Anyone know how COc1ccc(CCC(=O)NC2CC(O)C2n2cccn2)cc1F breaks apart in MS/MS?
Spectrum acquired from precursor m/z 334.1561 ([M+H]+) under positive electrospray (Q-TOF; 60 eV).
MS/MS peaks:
68.0503 | 4
69.0344 | 7
69.0457 | 9
77.0395 | 16
91.0548 | 3
96.0372 | 6
105.0340 | 12
109.0451 | 6
124.0324 | 4
138.0485 | 2
139.0558 | 100
CCS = 168.8
